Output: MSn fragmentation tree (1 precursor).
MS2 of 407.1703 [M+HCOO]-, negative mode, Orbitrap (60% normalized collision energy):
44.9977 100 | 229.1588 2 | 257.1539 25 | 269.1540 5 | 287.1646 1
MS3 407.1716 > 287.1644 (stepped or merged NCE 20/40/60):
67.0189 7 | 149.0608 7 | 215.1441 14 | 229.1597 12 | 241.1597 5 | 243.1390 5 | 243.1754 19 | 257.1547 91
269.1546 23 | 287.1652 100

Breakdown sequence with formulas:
C21H27O8- -(C3H4O5)-> C18H23O3-
- What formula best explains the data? C20H26O6
- Give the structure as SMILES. C=C1C(=O)C23CC1CC(O)C2C12COC(O)C1C(C)(C)CCC2OC3=O
- Proper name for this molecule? Nodosin
- Most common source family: Lamiaceae
